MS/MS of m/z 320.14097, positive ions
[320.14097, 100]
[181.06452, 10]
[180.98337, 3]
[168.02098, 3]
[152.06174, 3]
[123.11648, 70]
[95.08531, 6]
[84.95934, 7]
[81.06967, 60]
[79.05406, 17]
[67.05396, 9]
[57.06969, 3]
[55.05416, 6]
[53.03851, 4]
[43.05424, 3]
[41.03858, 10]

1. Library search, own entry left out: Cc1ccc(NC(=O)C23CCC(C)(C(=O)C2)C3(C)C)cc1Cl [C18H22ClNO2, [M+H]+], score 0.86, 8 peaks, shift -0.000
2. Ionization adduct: [M+H]+
3. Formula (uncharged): C18H22ClNO2
4. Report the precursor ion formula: C18H23ClNO2+
5. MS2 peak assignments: 123.11648 C9H15+, 81.06967 C6H9+, 79.05406 C6H7+
6. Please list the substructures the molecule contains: amide, ketone, benzene ring, aryl chloride
7. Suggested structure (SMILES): Cc1c(Cl)cccc1NC(=O)C12CCC(C)(C(=O)C1)C2(C)C
8. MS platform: Orbitrap ID-X, MSn scans merged into one pseudo-MS2
9. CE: stepped or merged NCE 20/40/45/60
